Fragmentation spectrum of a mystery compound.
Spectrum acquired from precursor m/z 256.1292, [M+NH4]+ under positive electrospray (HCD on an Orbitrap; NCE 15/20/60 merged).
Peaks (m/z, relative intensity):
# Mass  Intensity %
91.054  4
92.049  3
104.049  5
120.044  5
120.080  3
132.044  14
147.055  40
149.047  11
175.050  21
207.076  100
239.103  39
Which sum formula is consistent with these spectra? C11H14N2O4. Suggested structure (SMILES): O(C)C(=O)Nc1cc(NC(=O)OC)ccc1C. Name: Obtucarbamate A.
